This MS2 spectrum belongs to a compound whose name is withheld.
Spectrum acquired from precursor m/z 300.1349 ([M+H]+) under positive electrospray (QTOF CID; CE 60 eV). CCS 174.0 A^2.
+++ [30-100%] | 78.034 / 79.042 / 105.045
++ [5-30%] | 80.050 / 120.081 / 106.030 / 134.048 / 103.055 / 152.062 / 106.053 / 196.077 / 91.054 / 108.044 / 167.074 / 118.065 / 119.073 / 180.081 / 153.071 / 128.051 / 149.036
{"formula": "C16H17N3O3", "smiles": "CONC(=O)C(Cc1ccccc1)NC(=O)c1cccnc1", "name": "N-methoxy-3-phenyl-2-[(pyridin-3-yl)formamido]propanamide"}
